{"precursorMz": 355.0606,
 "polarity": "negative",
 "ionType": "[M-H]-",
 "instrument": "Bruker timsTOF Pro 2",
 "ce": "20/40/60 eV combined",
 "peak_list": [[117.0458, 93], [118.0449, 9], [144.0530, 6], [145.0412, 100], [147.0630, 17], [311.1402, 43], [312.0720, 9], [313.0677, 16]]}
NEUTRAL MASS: 356.0676
FORMULA: C17H13ClN4O3
SMILES: CNC(=O)c1cc(NC(=O)c2cnc3ccccn3c2=O)ccc1Cl
NAME: N-[4-chloro-3-(methylcarbamoyl)phenyl]-4-oxo-4H-pyrido[1,2-a]pyrimidine-3-carboxamide
